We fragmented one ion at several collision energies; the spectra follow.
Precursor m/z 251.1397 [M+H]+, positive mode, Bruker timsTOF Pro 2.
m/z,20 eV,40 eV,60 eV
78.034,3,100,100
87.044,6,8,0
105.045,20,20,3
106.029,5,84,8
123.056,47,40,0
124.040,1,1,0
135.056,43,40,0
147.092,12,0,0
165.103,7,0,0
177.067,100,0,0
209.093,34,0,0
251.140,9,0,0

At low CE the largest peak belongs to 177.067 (C9H9N2O2+); by high CE, 78.034 (C5H4N+) is largest.
- What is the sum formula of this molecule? C13H18N2O3
- 2D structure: COC(=O)CCN(C(=O)c1ccccn1)C(C)C
- Compound: methyl 3-[N-(propan-2-yl)-1-(pyridin-2-yl)formamido]propanoate
